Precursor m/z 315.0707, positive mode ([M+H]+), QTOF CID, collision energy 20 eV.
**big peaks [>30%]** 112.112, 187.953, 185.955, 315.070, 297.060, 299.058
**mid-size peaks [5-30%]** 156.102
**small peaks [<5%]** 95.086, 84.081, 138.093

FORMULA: C13H19BrN2O2
SMILES: CC(O)C1CCCCN1C(=O)c1cc(Br)cn1C
NAME: 1-[1-(4-bromo-1-methyl-1H-pyrrole-2-carbonyl)piperidin-2-yl]ethan-1-ol
